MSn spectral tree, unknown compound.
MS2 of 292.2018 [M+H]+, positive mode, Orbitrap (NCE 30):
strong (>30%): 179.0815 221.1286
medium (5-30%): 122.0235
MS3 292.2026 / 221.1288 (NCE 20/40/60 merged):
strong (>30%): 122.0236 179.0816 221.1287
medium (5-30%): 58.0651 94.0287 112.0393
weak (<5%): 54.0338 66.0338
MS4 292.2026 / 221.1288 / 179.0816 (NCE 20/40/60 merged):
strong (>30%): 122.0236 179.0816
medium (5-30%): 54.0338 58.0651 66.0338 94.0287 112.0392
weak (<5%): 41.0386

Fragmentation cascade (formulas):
C16H26N3O2+, minus C4H9N gives C12H17N2O2+, minus C3H6 gives C9H11N2O2+
Q: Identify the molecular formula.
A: C16H25N3O2
Q: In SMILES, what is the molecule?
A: CC(C)Oc1ccc(C(=O)NCC(C)N(C)C2CC2)cn1
